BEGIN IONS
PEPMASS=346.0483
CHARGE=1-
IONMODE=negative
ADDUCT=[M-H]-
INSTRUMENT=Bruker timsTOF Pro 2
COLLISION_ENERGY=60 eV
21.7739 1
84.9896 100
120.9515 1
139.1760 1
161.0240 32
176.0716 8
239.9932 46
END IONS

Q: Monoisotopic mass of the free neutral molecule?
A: 347.0551
Q: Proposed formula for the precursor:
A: C13H11F3N3O3S-
Q: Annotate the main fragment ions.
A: 239.9932 C10H4F2NO2S-; 84.9896 CF3O-
Q: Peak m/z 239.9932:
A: C10H4F2NO2S-
Q: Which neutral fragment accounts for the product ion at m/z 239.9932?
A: C3H7FN2O
Q: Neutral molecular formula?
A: C13H12F3N3O3S
Q: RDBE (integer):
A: 8
Q: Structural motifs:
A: sulfonamide, benzene ring, pyrazole, trifluoromethyl
Q: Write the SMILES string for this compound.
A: O=S(=O)(c1ccc(OC(F)(F)F)cc1)N1CC(c2cc[nH]n2)C1
